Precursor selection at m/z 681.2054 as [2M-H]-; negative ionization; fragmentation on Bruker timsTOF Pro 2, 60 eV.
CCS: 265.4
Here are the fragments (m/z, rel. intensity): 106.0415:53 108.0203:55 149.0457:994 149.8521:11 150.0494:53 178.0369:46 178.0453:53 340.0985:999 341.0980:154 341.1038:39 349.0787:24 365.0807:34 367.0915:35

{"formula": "C15H15N7OS", "fragments": "340.0985 C15H14N7OS-, 178.0453 C8H8N3S-", "groups": "thiophene, pyrimidine", "smiles": "s1ccc2c(NCCc3nnc4c(=O)[nH]ccn34)nc(CC)nc12"}
